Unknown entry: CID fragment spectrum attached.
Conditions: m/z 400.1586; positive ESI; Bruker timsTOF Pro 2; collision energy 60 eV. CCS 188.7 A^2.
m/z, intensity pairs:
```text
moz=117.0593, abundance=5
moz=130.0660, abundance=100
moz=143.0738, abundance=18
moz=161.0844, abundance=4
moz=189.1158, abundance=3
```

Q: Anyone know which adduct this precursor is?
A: [M+H]+
Q: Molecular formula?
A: C22H25NO4S
Q: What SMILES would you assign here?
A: CC1(C)Cc2cccc(S(=O)(=O)N3CC4(CCOCC4)c4ccccc43)c2O1
Q: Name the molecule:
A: 1-[(2,2-dimethyl-2,3-dihydro-1-benzofuran-7-yl)sulfonyl]-1,2-dihydrospiro[indole-3,4'-oxane]
